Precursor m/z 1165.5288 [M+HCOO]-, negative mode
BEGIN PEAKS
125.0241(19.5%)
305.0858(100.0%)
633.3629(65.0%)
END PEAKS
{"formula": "C53H84O25", "class": "Terpene glycosides", "np_class": "Terpenoids / Triterpenoids / Oleanane triterpenoids", "groups": "carboxylic acid; ester; alcohol; glycoside", "name": "Saponarioside G", "smiles": "CC1(C)CCC2(C(=O)OC3OC(COC4OC(CO)C(O)C(O)C4O)C(O)C(OC4OC(CO)C(O)C(O)C4O)C3O)C(O)CC3(C)C(=CCC4C5(C)CCC(OC6OCC(O)C(O)C6O)C(C)(C(=O)O)C5CCC43C)C2C1", "main_family": "Caryophyllaceae", "instrument": "Orbitrap ID-X", "collision_energy": "NCE 20%"}
